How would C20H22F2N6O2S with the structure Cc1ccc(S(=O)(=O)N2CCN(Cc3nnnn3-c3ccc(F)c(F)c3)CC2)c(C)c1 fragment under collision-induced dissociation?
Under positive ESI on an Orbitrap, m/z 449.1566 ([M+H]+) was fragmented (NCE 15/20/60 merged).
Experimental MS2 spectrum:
WEAK, <5%: 83.0599 98.0834 119.0850 123.0799 133.0755
MEDIUM, 5-30%: 56.0491 105.0694
STRONG, >30%: 97.0755 267.1161
